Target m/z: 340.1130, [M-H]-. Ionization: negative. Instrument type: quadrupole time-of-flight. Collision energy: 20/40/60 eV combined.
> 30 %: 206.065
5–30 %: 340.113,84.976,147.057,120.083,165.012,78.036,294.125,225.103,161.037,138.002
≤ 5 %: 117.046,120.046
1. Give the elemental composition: C18H19N3O2S
2. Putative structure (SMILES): Cc1ccc(NC(=O)C2CSCN2C(=O)c2cccnc2)c(C)c1
